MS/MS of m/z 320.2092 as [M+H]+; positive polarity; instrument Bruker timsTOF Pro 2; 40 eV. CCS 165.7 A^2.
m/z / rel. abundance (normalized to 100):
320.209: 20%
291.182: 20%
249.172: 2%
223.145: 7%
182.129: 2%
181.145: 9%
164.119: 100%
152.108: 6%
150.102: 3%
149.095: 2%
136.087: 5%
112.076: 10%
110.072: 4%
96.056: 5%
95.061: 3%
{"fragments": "291.182 C15H23N4O2+, 223.145 C12H19N2O2+, 181.145 C9H17N4+, 164.119 C9H14N3+, 112.076 C6H10NO+", "formula": "C16H25N5O2", "smiles": "C1CCC(NC(=O)C2(C)CCC(=O)NC2)CN1c1ccnn1C"}
